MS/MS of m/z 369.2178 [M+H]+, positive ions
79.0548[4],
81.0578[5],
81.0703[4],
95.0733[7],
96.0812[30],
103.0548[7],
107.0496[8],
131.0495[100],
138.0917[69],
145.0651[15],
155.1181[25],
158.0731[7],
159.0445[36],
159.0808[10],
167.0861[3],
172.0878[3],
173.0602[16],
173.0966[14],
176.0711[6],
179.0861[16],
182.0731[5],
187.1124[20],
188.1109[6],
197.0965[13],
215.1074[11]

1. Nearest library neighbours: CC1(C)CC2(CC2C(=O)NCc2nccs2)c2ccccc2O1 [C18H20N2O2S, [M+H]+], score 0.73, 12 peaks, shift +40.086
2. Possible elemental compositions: C22H28N2O3 (+1.4 ppm), C14H33ClN6OS (-5.4 ppm), C14H29FN4O6 (+9.3 ppm); 46 CHNOPSFCl formulas within 10 ppm
3. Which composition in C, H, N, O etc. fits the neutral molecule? C22H28N2O3
4. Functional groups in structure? amide; benzene ring
5. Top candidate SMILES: CC(CNC(=O)C1CC12CC(C)(C)Oc1ccccc12)c1c(C)noc1C
6. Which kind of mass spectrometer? Bruker timsTOF Pro 2
7. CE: 40 eV
8. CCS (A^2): 178.9
